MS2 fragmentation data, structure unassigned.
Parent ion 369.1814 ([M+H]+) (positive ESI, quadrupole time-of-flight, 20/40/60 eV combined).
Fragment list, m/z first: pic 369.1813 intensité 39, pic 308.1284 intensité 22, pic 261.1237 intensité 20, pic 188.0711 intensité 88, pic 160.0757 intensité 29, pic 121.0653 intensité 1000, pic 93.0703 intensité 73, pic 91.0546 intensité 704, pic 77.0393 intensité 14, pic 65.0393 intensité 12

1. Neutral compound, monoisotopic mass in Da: 368.1736
2. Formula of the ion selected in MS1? C21H25N2O4+
3. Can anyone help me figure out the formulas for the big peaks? 188.0711 C11H10NO2+; 121.0653 C8H9O+; 93.0703 C7H9+; 91.0546 C7H7+
4. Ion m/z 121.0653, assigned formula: C8H9O+
5. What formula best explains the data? C21H24N2O4
6. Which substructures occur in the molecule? amide, lactam, alcohol, methoxy, benzene ring
7. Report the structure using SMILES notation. COc1ccccc1CN(CCO)C(=O)c1ccc2c(c1)NC(=O)C2(C)C
